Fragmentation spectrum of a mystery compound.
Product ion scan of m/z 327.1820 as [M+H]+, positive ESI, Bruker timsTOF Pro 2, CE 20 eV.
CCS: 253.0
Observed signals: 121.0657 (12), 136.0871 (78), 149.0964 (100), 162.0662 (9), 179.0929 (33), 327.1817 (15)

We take [M+H]+, so the intact neutral weighs 327.1820 - 1.0073 = 326.1747 Da.
Elemental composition C18H22N4O2 (+1.4 ppm, RDBE 10), picked from 34 formulas within 10 ppm.
How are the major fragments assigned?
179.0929 C8H11N4O+, loss of C10H12O
162.0662 C8H8N3O+, loss of C10H15NO
149.0964 C10H13O+, loss of C8H10N4O
136.0871 C7H10N3+, loss of C11H13NO2
Final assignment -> 1-(6-cyclopropylpyridazin-3-yl)-3-[2-(2-methoxyphenyl)propan-2-yl]urea, C18H22N4O2, COc1ccccc1C(C)(C)NC(=O)Nc1ccc(C2CC2)nn1
